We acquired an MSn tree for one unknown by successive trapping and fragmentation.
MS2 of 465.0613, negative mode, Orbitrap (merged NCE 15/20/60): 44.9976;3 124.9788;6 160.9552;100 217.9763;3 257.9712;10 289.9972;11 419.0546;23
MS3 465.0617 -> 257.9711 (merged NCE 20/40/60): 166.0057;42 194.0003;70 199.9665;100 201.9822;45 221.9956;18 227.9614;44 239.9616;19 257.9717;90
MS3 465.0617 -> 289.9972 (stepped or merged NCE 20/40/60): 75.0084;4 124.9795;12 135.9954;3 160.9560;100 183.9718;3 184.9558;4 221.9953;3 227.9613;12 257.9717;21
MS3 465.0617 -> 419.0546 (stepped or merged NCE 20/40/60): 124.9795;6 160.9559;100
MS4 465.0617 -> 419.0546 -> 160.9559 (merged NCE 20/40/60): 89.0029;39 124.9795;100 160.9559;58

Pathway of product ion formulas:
C21H19Cl2N2O6- -(C11H13NO3)-> C10H6Cl2NO3-
C21H19Cl2N2O6- -(CH2O2)-> C20H17Cl2N2O4- -(C14H14N2O3)-> C6H3Cl2O-
{"adduct": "[M+HCOO]-", "formula": "C20H18Cl2N2O4", "smiles": "COC(=O)C(Cc1c[nH]c2ccccc12)NC(=O)COc1ccc(Cl)cc1Cl"}
